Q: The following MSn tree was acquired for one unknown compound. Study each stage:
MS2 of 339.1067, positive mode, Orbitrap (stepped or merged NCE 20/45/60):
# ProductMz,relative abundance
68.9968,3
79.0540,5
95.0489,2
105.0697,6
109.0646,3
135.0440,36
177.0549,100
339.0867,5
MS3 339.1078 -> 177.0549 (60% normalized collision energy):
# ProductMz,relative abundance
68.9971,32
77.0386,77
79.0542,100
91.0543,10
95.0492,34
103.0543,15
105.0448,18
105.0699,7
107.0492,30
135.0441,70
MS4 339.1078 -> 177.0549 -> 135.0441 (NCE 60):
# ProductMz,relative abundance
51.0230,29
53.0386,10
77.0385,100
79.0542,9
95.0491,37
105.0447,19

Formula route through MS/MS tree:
C16H19O8+ -(C6H10O5)-> C10H9O3+ -(C2H2O)-> C8H7O2+
{"adduct": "[M+H]+", "formula": "C16H18O8", "smiles": "Cc1cccc2oc(=O)cc(OC3OC(CO)C(O)C(O)C3O)c12", "name": "Gerberinside"}
